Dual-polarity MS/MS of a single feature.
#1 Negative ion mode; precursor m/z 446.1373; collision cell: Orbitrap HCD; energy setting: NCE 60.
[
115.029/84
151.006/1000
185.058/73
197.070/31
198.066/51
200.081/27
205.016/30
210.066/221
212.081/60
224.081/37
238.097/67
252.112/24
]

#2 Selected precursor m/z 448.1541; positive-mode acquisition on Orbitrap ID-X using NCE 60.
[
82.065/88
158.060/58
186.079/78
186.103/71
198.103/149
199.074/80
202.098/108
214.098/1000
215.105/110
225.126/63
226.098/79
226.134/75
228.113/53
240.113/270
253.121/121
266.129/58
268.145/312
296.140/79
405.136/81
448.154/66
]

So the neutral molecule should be 447.1446 from 446.1373 as [M-H]-, 447.1468 from 448.1541 as [M+H]+.
1. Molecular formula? C24H22ClN5O2
2. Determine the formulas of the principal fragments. from the [M-H]- precursor, 238.097 C14H12N3O-; 210.066 C12H8N3O-; 185.058 C10H7N3O-; 151.006 C7H4ClN2-; 115.029 C7H3N2-
3. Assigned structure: c1c(-c2ccc(OC)cc2)ncnc1N1CCC(C(=O)Nc2cc(Cl)ccc2C#N)CC1
